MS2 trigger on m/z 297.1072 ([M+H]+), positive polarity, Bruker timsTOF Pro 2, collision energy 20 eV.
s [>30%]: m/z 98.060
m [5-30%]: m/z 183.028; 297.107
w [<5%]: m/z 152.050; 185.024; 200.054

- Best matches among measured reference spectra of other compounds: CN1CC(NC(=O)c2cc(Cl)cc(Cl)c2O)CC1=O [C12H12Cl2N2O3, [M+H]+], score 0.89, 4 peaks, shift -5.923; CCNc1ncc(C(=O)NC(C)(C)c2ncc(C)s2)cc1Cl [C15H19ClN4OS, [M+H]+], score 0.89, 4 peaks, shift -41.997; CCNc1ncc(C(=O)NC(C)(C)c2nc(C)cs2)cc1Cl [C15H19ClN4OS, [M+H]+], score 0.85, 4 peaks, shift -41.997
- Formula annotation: C14H17FN2O2S
- What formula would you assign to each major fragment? 183.028 C9H8FOS+; 98.060 C5H8NO+
- Which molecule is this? 4-fluoro-N-(1-methyl-5-oxopyrrolidin-3-yl)-3-[(methylsulfanyl)methyl]benzamide
- Identify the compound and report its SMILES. CSCc1cc(C(=O)NC2CC(=O)N(C)C2)ccc1F
